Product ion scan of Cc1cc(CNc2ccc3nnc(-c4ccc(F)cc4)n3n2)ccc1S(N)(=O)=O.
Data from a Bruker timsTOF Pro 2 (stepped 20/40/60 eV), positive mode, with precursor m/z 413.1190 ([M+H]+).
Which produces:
Intense (> 30 %) at m/z 413.120 [C19H18FN6O2S+].
Moderate (5–30 %) at m/z 120.081 [C8H10N+] 121.065 215.073 [C11H8FN4+] 229.076 303.105 [C18H12FN4+] 317.107 332.131 [C19H15FN5+] 333.137.
Faint (≤ 5 %) at m/z 103.054 [C8H7+] 122.040 202.066.
Collision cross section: 191.2
